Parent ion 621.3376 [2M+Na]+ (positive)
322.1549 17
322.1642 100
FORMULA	C16H21N5O
RDBE	9
INSTRUMENT	Bruker timsTOF Pro 2
COLLISION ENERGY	20 eV
CCS	242.4
